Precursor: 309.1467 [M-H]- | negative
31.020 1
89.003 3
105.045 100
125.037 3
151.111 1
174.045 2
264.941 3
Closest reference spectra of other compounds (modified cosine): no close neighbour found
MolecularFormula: C16H18N6O
Give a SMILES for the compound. Cn1cc(C#N)cc1C(=O)NCC1CCCN1c1cccnn1
Compound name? 4-cyano-1-methyl-N-{[1-(pyridazin-3-yl)pyrrolidin-2-yl]methyl}-1H-pyrrole-2-carboxamide
MS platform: Bruker timsTOF Pro 2
CE: 40 eV
CCS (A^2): 198.9
